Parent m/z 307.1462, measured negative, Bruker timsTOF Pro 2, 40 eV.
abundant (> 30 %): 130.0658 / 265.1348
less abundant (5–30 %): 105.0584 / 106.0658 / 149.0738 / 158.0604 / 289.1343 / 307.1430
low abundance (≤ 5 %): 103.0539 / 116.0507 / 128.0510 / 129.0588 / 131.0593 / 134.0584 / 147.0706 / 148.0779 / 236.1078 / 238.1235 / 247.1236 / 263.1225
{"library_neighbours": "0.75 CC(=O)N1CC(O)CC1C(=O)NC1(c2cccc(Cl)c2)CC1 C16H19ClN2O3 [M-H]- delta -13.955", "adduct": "[M-H]-", "candidate_formulas": "C13H26Cl2N4 (+0.1 ppm), C11H22ClFN6O (+2.3 ppm), C19H20N2O2 (+3.2 ppm), C16H21F5 (-9.3 ppm); 27 CHNOPSFCl formulas within 10 ppm", "formula": "C19H20N2O2", "fragments": "289.1343 C19H17N2O-, 265.1348 C17H17N2O-, 158.0604 C10H8NO-, 149.0738 C8H9N2O-, 148.0779 C9H10NO-, 130.0658 C9H8N-, 106.0658 C7H8N-, 105.0584 C7H7N-", "groups": "amide, benzene ring", "smiles": "CC(=O)Nc1cc(C(=O)N2CCc3ccccc3C2)ccc1C"}
